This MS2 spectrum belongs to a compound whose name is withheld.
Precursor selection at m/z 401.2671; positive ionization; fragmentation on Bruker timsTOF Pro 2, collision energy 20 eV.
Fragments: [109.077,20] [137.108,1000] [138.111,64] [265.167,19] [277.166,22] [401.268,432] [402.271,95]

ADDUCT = [M+H]+
NEUTRAL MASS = 400.2587
PRECURSOR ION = C21H33N6O2+
FORMULA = C21H32N6O2
GROUPS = tertiary amine, piperidine, morpholine, pyrazole
SMILES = CCn1nc(C)c(CN2CCCC(n3ncc(N4CCOCC4)cc3=O)C2)c1C
